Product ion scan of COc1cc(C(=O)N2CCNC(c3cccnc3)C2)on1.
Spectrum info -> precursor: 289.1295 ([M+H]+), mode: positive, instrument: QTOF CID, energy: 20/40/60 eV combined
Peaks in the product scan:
[70.029,5.1] = C3H4NO+
[80.050,39.4] = C5H6N+
[84.068,5.4] = C4H8N2+
[94.065,4.5] = C6H8N+
[98.024,6.2] = C4H4NO2+
[106.065,15.6] = C7H8N+
[107.060,4.4] = C6H7N2+
[119.061,8.4] = C7H7N2+
[121.076,8.3] = C7H9N2+
[126.019,16.1] = C5H4NO3+
[133.076,6.9] = C8H9N2+
[169.061,17.0] = C7H9N2O3+
[246.087,5.1] = C12H12N3O3+
[261.135,3.7] = C13H17N4O2+
[272.103,11.4] = C14H14N3O3+
[289.130,100.0] = C14H17N4O3+
Collision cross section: 168.2
